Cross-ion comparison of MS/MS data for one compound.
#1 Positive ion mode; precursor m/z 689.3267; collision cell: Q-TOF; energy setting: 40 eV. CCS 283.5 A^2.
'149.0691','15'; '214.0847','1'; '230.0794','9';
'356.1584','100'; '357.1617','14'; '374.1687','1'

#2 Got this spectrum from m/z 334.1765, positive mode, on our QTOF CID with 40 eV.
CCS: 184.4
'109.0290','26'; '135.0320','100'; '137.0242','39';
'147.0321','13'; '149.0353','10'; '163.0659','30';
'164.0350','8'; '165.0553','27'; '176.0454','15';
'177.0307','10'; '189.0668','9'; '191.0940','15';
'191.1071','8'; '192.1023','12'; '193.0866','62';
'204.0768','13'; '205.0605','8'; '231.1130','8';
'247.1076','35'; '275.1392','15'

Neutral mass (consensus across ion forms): 333.1687 from 689.3267 as [2M+Na]+; 333.1692 from 334.1765 as [M+H]+
{"formula": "C17H23N3O4", "fragments": "from the [M+H]+ precursor, 205.0605 C10H9N2O3+; 204.0768 C10H10N3O2+; 189.0668 C10H9N2O2+; 149.0353 C7H5N2O2+", "smiles": "CCOc1ccc(-c2nonc2NC(=O)CC(C)C)cc1OCC"}
